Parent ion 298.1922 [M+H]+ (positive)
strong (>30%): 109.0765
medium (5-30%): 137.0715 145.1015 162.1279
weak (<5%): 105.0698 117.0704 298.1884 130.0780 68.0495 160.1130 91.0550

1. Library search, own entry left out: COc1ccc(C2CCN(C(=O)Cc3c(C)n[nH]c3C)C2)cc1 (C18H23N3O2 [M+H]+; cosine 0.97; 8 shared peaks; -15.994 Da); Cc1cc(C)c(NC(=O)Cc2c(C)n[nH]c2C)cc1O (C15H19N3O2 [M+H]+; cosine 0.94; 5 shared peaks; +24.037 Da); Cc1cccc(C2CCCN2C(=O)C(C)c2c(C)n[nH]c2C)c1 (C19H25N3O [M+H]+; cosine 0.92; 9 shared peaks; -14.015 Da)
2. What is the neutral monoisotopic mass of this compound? 297.1841
3. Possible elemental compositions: C18H23N3O (+2.7 ppm), C17H28ClNO (-3.4 ppm), C13H29FNO3P (-6.7 ppm), C11H20FN9 (+7.9 ppm), C15H27N3OS (-8.6 ppm); 14 CHNOPSFCl formulas within 10 ppm
4. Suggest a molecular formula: C18H23N3O
5. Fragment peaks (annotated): 162.1279 C11H16N+, 145.1015 C11H13+, 137.0715 C7H9N2O+, 109.0765 C6H9N2+, 105.0698 C8H9+
6. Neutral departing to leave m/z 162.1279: C7H8N2O
7. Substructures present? amide, benzene ring, pyrrolidine, pyrazole
8. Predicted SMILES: Cc1ccccc1C1CCN(C(=O)Cc2c(C)n[nH]c2C)C1
9. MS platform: Bruker timsTOF Pro 2
10. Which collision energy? 40 eV
11. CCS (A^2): 182.8
